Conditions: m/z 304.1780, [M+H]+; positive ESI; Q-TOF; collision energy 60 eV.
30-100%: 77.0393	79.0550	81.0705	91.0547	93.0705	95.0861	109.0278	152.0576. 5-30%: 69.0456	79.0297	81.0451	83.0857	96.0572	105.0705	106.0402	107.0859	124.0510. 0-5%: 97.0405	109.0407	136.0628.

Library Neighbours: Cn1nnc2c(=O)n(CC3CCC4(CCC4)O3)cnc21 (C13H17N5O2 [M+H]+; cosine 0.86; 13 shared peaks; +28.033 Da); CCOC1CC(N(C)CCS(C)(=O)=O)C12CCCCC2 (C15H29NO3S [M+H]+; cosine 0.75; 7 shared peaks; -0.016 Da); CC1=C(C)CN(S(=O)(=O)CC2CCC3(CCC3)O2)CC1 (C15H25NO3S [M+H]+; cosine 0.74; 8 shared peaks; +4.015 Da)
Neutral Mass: 303.1695
Formula: C15H21N5O2
Name: 3-methyl-6-({2-oxaspiro[4.5]decan-3-yl}methyl)-3H,6H,7H-[1,2,3]triazolo[4,5-d]pyrimidin-7-one
Smiles: n1(CC2CC3(CCCCC3)CO2)cnc2c(nnn2C)c1=O
